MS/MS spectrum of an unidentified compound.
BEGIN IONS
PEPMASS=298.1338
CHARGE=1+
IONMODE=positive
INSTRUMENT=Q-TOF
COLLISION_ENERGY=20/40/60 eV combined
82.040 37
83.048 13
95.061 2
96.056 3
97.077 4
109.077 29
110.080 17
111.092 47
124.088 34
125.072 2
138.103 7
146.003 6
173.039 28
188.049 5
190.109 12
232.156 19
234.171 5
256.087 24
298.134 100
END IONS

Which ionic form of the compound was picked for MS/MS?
[M+H]+
Which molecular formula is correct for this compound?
C12H19N5O2S
Structure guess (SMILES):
Cc1nn(C)c(C)c1S(=O)(=O)Nc1ccn(C(C)C)n1
